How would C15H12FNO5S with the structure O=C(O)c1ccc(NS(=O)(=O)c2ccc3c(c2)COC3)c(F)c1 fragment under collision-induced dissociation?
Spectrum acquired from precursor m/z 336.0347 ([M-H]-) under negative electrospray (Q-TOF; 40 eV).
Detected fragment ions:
110.0415  426 C6H5FN-
153.0231  186
154.0310  195 C7H5FNO2-
180.0822  153
264.0504  163 C13H11FNO2S-
290.0301  289 C14H9FNO3S-
292.0452  1000 C14H11FNO3S-
336.0350  504 C15H11FNO5S-
CCS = 175.0
